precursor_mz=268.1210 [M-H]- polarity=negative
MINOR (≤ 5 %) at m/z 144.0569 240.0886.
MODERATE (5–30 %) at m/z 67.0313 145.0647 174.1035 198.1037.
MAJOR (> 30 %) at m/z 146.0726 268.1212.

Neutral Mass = 269.1277
Formula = C14H15N5O
Smiles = c1cc2c(cc1C)nc(NC(=O)c1cc[nH]n1)n2CC
Instrument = Bruker timsTOF Pro 2
Collision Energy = 20/40/60 eV combined
Ccs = 165.2
